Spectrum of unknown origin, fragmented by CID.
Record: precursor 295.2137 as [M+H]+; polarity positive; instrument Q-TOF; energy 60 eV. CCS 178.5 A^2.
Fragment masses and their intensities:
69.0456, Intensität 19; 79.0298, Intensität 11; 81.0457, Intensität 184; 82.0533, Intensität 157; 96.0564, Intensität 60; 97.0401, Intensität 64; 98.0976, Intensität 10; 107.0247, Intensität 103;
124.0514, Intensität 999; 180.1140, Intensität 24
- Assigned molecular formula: C15H26N4O2
- Structure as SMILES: CCCCn1ncc(NC(=O)N2CCCOC(C)C2)c1C
